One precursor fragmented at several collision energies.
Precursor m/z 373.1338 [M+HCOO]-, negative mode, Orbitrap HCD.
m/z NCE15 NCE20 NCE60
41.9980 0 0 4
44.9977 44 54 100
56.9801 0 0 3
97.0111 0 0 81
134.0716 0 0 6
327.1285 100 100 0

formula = C17H20N4OS
smiles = Cc1ccc(C(=O)NC2CCN(c3ncnc4c3CCC4)C2)s1
name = N-(1-{5H,6H,7H-CYCLOPENTA[D]PYRIMIDIN-4-YL}PYRROLIDIN-3-YL)-5-METHYLTHIOPHENE-2-CARBOXAMIDE
